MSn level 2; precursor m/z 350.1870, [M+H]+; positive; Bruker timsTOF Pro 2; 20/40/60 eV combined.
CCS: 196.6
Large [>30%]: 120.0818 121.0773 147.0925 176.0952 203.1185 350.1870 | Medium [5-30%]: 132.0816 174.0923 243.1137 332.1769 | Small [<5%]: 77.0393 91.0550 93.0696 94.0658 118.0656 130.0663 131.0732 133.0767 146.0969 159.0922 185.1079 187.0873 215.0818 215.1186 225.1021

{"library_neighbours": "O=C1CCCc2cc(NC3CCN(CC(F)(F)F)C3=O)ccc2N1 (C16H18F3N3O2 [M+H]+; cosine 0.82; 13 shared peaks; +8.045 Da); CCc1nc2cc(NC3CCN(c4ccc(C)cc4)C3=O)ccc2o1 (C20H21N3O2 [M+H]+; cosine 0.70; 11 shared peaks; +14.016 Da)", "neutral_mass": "349.1790", "candidate_formulas": "C16H26F3N3S (-0.7 ppm), C21H23N3O2 (+2.0 ppm), C13H27F4N3OS (-3.9 ppm), C13H28ClN7S (-5.2 ppm), C16H23F4N3O (+5.7 ppm); 39 CHNOPSFCl formulas within 10 ppm", "formula": "C21H23N3O2", "fragments": "203.1185 C12H15N2O+, 176.0952 C10H12N2O+, 147.0925 C9H11N2+, 121.0773 C7H9N2+, 120.0818 C8H10N+", "smiles": "Cc1ccc(N2CCC(Nc3ccc4c(c3)CCCC(=O)N4)C2=O)cc1"}
